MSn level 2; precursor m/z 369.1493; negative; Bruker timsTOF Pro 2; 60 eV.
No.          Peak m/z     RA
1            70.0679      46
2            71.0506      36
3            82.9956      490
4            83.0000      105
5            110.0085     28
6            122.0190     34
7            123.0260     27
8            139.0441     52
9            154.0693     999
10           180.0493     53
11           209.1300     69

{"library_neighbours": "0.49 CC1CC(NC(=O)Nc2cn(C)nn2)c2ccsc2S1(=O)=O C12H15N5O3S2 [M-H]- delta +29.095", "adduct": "[M+HCOO]-", "neutral_mass": "324.1508", "candidate_formulas": "C16H24N2O3S (+1.0 ppm), C14H26F2N2S2 (+1.7 ppm), C11H19F3N6O2 (-3.3 ppm), C14H21FN6S (-6.6 ppm), C15H27Cl2FN2 (-7.5 ppm); 39 CHNOPSFCl formulas within 10 ppm", "formula": "C16H24N2O3S", "smiles": "c1ccc(C(NC(=O)NC2CC3CCC2O3)C(C)(C)CO)s1"}
